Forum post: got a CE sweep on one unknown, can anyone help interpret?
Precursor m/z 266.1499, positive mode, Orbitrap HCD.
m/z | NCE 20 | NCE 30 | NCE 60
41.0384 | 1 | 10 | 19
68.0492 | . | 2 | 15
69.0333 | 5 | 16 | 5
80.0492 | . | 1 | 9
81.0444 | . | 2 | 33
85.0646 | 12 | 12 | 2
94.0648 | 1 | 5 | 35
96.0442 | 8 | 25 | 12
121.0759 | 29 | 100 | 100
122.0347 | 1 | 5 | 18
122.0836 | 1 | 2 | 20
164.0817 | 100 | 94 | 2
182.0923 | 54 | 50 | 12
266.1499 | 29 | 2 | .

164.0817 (C8H10N3O+) rules the low-energy spectrum, and 121.0759 (C7H9N2+) rules the high-energy one.
Precursor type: [M+H]+. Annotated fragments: 182.0923 C8H12N3O2+, 164.0817 C8H10N3O+, 122.0836 C7H10N2+, 122.0347 C5H4N3O+, 121.0759 C7H9N2+, 96.0442 C5H6NO+, 94.0648 C6H8N+, 85.0646 C5H9O+. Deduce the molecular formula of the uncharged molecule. C13H19N3O3. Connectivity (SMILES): O=C(NOC1CCCCO1)C1CCCn2nccc21.
